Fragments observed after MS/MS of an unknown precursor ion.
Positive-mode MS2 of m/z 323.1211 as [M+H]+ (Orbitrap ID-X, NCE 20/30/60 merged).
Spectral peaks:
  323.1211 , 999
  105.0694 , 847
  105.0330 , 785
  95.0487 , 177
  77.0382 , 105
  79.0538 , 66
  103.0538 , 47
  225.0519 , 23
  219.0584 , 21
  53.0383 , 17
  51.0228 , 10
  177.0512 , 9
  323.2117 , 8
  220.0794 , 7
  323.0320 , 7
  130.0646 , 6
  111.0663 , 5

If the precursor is [M+H]+, then M = 323.1211 - 1.0073 = 322.1138 Da.
Taking C19H18N2OS from the 30 candidates at 5 ppm (-0.5 ppm error, RDBE 12).
Formulas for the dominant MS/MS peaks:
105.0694 C8H9+, loss of C11H10N2OS
105.0330 C7H5O+, loss of C12H14N2S; benzoyl
103.0538 C8H7+, loss of C11H12N2OS
79.0538 C6H7+, loss of C13H12N2OS
77.0382 C6H5+, loss of C13H14N2OS; phenyl
Annotated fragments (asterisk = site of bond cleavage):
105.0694 *CCc1ccccc1
105.0330 *C(=O)c1ccccc1
103.0538 *CCc1ccccc1
The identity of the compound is Cc1csc(=NC(=O)c2ccccc2)n1CCc1ccccc1, formula C19H18N2OS.
